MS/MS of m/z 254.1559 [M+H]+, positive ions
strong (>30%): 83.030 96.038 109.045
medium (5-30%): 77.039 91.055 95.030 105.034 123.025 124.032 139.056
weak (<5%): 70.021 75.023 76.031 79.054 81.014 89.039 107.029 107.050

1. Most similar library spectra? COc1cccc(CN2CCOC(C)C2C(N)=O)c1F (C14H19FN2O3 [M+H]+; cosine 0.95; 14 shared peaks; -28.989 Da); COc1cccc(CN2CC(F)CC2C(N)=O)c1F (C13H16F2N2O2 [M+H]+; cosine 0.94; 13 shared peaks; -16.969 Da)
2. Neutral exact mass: 253.1478
3. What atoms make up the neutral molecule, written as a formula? C14H20FNO2
4. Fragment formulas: 139.056 C8H8FO+; 124.032 C7H5FO+; 123.025 C7H4FO+; 109.045 C7H6F+; 105.034 C7H5O+; 96.038 C6H5F+; 91.055 C7H7+; 83.030 C5H4F+
5. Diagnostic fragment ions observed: 109.045 = fluorobenzyl, 91.055 = benzyl/tropylium
6. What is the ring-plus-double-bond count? 5
7. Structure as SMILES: COc1cccc(CNC2CCCCC2O)c1F
8. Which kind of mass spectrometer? Bruker timsTOF Pro 2
9. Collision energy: 60 eV
10. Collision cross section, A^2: 157.2
